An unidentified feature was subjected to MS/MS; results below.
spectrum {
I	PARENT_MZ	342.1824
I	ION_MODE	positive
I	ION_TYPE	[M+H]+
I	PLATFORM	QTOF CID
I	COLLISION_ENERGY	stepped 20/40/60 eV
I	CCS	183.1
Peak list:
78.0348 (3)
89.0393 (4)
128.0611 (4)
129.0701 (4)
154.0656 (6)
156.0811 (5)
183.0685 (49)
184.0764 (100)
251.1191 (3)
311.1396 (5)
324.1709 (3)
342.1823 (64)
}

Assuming [M+H]+, what neutral mass results? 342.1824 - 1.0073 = 341.1751 Da.
Within 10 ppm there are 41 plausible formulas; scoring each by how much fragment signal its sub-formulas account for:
C19H23N3O3 +3.5 ppm, 97%
C11H27N5O5S +5.4 ppm, 87%
C14H29F2N3S2 -5.8 ppm, 83%
C24H23NO -8.3 ppm, 91%
C16H25ClFN5 -9.2 ppm, 87%
No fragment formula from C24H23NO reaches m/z 251.1191, yet C19H23N3O3 explains it as C16H15N2O+.
Fragment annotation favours C19H23N3O3, with a +3.5 ppm error and RDBE of 10.
Assigned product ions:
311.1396 C18H19N2O3+, loss of methylamine (CH5N)
184.0764 C12H10NO+, loss of C7H14N2O2
183.0685 C12H9NO+, loss of C7H15N2O2
156.0811 C11H10N+, loss of C8H14N2O3
154.0656 C11H8N+, loss of C8H16N2O3
89.0393 C7H5+, loss of C12H19N3O3
Observed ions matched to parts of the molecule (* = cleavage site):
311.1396 *C(=O)CC1CN(Cc2cccc(Oc3ccccn3)c2)CC1O
184.0764 *Cc1cccc(Oc2ccccn2)c1
183.0685 *Cc1cccc(Oc2ccccn2)c1
89.0393 *Cc1cccc(*)c1
Confirmed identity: rac-2-[(3R,4S)-4-hydroxy-1-{[3-(pyridin-2-yloxy)phenyl]methyl}pyrrolidin-3-yl]-N-methylacetamide, C19H23N3O3, CNC(=O)CC1CN(Cc2cccc(Oc3ccccn3)c2)CC1O
